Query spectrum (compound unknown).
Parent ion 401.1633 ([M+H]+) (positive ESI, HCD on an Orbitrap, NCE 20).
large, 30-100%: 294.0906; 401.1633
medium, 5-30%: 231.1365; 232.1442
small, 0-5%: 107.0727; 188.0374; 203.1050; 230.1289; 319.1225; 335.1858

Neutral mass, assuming [M+H]+: 401.1633 - 1.0073 = 400.1560 Da.
Formula: C20H24N4O3S, -2.2 ppm, RDBE 11 (one of 66 candidates at 5 ppm).
Identify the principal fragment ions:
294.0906 C13H16N3O3S+, loss of C7H9N
232.1442 C13H18N3O+, loss of C7H7NO2S
230.1289 C13H16N3O+, loss of C7H9NO2S
107.0727 C7H9N+, loss of C13H16N3O3S
Fragment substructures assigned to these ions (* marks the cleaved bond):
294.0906 *S(=O)(=O)c1c(-c2nc(C3CCC3)no2)c(C)n(C)c1C
232.1442 *c1c(-c2nc(C3CCC3)no2)c(C)n(C)c1C
230.1289 *c1c(-c2nc(C3CCC3)no2)c(C)n(C)c1C
107.0727 *Nc1ccc(C)cc1
Conclusion: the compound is n1(C)c(C)c(-c2nc(C3CCC3)no2)c(S(=O)(=O)Nc2ccc(C)cc2)c1C, formula C20H24N4O3S.
